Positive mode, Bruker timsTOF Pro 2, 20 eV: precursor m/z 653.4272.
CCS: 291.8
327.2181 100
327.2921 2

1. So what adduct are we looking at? [2M+H]+
2. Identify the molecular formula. C19H26N4O
